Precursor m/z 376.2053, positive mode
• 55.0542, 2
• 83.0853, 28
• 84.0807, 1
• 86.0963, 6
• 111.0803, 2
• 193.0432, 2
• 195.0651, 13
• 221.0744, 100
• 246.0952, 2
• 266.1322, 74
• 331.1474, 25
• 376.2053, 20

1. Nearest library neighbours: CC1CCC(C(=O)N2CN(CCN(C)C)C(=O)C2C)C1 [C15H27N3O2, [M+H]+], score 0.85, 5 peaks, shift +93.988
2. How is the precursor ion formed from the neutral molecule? [M+H]+
3. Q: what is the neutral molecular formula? C20H29N3O2S
4. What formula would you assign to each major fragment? 266.1322 C13H20N3OS+, 221.0744 C11H13N2OS+, 83.0853 C6H11+
5. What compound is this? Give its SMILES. C(CCN(C(=O)C1CCCCC1)c1nc2cc(OC)ccc2s1)N(C)C
6. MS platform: Orbitrap ID-X
7. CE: NCE 30
